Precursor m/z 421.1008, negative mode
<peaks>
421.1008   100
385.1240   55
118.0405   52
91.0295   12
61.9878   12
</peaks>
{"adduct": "[M+Cl]-", "candidate_formulas": "C22H24Cl2N2 (-0.7 ppm), C20H20ClFN4O (+1.1 ppm), C13H28ClN4O3PS (+1.5 ppm), C12H27ClN6O2S2 (-3.0 ppm), C20H22N2O4S (+3.5 ppm); 67 CHNOPSFCl formulas within 5 ppm", "formula": "C20H20ClFN4O", "fragments": "385.1240 C20H19ClFN4O-, 118.0405 C6H4N3-", "groups": "amide; nitrile; benzene ring; pyridine; piperidine; aryl fluoride; aryl chloride", "smiles": "CC(NC(=O)C1CCN(c2ccc(C#N)cn2)CC1)c1ccc(Cl)c(F)c1", "instrument": "Orbitrap ID-X", "collision_energy": "merged NCE 15/20/60"}
